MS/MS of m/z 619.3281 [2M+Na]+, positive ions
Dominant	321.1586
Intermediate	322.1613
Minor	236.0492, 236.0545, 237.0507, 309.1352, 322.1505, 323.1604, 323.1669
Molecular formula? C15H23FN2O3. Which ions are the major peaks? 321.1586 C15H23FN2NaO3+. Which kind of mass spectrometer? Bruker timsTOF Pro 2. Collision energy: 20 eV. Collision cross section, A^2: 241.4.
